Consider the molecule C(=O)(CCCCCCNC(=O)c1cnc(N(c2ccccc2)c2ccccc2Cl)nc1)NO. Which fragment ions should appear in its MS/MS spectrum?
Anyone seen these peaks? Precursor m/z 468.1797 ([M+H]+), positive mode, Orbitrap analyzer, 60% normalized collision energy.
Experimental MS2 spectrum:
strong (>30%): 245.0948 308.0586
medium (5-30%): 100.0391 167.0729 220.0873 229.0529 244.0871 246.1026 262.0976 274.0978 277.0848 280.0638
